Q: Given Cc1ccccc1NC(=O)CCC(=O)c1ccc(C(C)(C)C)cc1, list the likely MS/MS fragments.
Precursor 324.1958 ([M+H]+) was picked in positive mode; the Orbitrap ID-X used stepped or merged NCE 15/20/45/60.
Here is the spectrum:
57.0699, 22 "C4H9+"; 161.0606, 3 "C10H9O2+"; 161.0968, 50 "C11H13O+"; 165.0910, 2; 189.1282, 4 "C13H17O+"; 217.1223, 100 "C14H17O2+"; 324.1961, 5 "C21H26NO2+"
